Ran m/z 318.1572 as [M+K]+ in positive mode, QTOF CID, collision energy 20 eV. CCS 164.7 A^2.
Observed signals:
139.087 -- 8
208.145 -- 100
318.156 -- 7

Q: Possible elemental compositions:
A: C15H25N3O2 (-2.3 ppm), C13H24F3N3 (+6.5 ppm), C11H21N9 (+7.3 ppm); 9 CHNOPSFCl formulas within 10 ppm
Q: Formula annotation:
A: C15H25N3O2
Q: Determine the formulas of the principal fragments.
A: 208.145 C11H18N3O+, 139.087 C7H11N2O+
Q: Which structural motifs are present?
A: alcohol, tertiary amine, piperidine, pyrazole
Q: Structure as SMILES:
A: C1CCN(CC(O)Cn2cccn2)CC12CCOCC2
